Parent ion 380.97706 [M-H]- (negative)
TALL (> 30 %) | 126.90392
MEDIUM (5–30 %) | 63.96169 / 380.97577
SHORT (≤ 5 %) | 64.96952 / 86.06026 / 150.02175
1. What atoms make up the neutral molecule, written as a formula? C11H15IN2O3S
2. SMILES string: O=S(=O)(NCc1cccc(I)c1)N1CCOCC1
3. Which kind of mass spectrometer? Orbitrap ID-X
4. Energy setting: stepped or merged NCE 20/45/60
